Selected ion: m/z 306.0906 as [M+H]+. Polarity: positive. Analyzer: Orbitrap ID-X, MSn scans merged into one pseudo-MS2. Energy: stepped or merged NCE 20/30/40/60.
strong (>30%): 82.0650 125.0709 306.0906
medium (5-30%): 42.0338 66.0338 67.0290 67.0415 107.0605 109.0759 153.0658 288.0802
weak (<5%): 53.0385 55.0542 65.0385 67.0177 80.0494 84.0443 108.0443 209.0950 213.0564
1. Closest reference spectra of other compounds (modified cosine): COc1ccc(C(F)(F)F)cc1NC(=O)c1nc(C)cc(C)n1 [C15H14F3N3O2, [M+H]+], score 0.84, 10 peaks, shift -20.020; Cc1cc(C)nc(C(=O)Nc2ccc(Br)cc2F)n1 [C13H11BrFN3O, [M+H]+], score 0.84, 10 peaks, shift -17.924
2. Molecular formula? C14H15N3O3S
3. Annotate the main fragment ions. 288.0802 C14H14N3O2S+; 109.0759 C6H9N2+; 107.0605 C6H7N2+
4. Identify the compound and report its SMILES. Cc1cc(C)nc(C(=O)Nc2ccc(S(C)(=O)=O)cc2)n1
